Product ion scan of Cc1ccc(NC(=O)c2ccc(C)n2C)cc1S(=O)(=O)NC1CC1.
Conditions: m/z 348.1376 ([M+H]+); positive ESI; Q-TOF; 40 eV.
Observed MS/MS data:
<pre>
mz:81.0576 int:6 (C5H7N+)
mz:96.0813 int:46 (C6H10N+)
mz:122.0605 int:100 (C7H8NO+)
mz:184.0995 int:4
mz:194.0847 int:4
mz:197.0741 int:4 (C9H13N2OS+)
mz:199.1236 int:8 (C13H15N2+)
mz:209.1075 int:9 (C14H13N2+)
mz:211.0871 int:12 (C13H11N2O+)
mz:212.0948 int:63 (C13H12N2O+)
mz:225.1026 int:4 (C14H13N2O+)
mz:227.1186 int:20 (C14H15N2O+)
</pre>
CCS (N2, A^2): 186.7
